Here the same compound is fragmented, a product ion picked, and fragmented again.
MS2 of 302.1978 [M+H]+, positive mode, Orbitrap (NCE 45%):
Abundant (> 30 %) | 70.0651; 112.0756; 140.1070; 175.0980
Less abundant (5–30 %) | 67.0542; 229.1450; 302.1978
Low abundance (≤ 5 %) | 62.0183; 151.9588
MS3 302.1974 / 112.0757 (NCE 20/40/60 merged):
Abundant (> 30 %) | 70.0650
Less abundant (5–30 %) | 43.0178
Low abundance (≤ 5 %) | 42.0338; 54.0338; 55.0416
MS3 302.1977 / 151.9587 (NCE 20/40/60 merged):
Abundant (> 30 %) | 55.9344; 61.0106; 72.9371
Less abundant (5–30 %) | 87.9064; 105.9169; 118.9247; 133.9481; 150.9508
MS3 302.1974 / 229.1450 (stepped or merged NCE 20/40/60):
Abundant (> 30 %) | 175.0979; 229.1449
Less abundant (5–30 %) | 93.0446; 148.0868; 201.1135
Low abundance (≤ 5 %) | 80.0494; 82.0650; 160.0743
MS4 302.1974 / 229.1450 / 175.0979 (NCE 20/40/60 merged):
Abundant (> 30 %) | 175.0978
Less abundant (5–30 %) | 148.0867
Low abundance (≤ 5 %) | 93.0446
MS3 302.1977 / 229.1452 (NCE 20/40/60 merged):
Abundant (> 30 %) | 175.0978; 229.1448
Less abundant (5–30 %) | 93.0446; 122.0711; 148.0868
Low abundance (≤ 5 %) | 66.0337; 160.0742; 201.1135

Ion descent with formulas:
C16H24N5O+, minus C10H14N4 gives C6H10NO+
C16H24N5O+, minus C3H7NO gives C13H17N4+, minus C4H6 gives C9H11N4+
FORMULA	C16H23N5O
SMILES	CC(=O)N(C)C1CCN(c2cc(C)nc3cc(C)nn23)CC1
